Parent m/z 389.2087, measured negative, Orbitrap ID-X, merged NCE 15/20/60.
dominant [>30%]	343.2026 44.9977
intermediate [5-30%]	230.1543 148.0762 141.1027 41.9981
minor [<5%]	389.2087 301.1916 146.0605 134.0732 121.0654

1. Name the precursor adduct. [M+HCOO]-
2. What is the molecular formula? C20H28N2O3
3. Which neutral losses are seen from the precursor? CH2O2 (formic acid from the adduct) to 343.2026
4. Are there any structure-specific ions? 41.9981 = cyanate
5. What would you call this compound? 1-acetamido-N-(8-ethyl-3,4-dihydro-2H-1-benzopyran-4-yl)cyclohexane-1-carboxamide
6. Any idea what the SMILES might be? CCc1cccc2c1OCCC2NC(=O)C1(NC(C)=O)CCCCC1
